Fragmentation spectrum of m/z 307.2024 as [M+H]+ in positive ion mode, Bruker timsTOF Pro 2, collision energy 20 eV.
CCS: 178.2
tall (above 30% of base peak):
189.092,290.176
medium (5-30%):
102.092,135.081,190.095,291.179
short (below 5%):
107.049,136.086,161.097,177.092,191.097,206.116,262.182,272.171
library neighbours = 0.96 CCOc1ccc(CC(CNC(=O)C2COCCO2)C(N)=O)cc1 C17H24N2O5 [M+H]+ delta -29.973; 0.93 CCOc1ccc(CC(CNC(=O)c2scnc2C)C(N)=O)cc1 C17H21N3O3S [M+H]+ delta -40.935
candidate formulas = C14H27FN2O4 (-1.2 ppm), C17H26N2O3 (+2.6 ppm), C11H27N6O2P (+5.9 ppm); 14 CHNOPSFCl formulas within 10 ppm
formula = C17H26N2O3
smiles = CCOc1ccc(CC(CNC(=O)C(C)(C)C)C(N)=O)cc1
name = 3-(2,2-dimethylpropanamido)-2-[(4-ethoxyphenyl)methyl]propanamide
